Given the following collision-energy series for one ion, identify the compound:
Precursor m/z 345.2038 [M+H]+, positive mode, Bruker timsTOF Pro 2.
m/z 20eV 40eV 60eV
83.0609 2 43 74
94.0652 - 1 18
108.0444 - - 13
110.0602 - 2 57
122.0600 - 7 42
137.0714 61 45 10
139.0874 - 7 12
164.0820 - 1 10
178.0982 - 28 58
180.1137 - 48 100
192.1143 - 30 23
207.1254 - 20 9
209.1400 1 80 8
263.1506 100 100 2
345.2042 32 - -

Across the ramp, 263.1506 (C13H19N4O2+) is the base peak at the low end and 180.1137 (C9H14N3O+) at the high end.
What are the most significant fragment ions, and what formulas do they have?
263.1506 C13H19N4O2+; 207.1254 C10H15N4O+; 192.1143 C10H14N3O+; 180.1137 C9H14N3O+; 178.0982 C9H12N3O+; 164.0820 C8H10N3O+; 139.0874 C7H11N2O+; 137.0714 C7H9N2O+
MolecularFormula:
C17H24N6O2
Write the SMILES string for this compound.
Cc1cnn(CCC(=O)N2CCC(c3cc(O)nc(N(C)C)n3)C2)c1
